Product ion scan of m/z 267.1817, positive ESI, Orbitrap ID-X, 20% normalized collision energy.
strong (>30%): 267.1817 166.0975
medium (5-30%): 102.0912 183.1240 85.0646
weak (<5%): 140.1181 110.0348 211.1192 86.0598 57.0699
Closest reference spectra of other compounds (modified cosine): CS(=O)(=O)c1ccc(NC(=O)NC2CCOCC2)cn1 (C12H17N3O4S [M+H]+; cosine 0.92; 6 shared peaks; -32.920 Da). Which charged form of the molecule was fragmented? [M+H]+. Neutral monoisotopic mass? 266.1743. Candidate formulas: C13H22N4O2 (+0.6 ppm), C10H23FN4O3 (-3.7 ppm), C8H23ClN8 (+3.8 ppm). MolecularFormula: C13H22N4O2. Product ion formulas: 183.1240 C8H15N4O+; 166.0975 C8H12N3O+; 102.0912 C5H12NO+. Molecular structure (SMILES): CC(C)Cn1cc(NC(=O)NC2(C)CCOC2)cn1.
